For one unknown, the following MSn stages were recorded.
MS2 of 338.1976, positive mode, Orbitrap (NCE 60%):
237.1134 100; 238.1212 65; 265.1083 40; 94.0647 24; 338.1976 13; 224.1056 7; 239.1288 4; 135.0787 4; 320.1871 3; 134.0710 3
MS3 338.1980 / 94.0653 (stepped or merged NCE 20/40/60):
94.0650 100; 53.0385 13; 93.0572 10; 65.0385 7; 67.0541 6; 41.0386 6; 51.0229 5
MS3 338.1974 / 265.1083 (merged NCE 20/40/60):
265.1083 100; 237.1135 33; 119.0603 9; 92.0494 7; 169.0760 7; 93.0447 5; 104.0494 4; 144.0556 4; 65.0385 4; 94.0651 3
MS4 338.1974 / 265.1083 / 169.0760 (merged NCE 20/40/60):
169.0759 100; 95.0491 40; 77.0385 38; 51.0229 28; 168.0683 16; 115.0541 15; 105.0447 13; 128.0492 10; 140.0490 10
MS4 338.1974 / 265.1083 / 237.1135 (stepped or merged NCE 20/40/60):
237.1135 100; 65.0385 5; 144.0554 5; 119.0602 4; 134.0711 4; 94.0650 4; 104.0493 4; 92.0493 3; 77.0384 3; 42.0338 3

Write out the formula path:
C19H24N5O+, minus C13H16N4O gives C6H8N+
C19H24N5O+, minus C4H11N gives C15H13N4O+, minus CO gives C14H13N4+
1. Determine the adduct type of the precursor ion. [M+H]+
2. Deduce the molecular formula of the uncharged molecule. C19H23N5O
3. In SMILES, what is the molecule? CCCCNC(=O)Cc1c(C)nc2nc(-c3ccccc3)nn2c1C
4. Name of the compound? N-BUTYL-2-{5,7-DIMETHYL-2-PHENYL-[1,2,4]TRIAZOLO[1,5-A]PYRIMIDIN-6-YL}ACETAMIDE
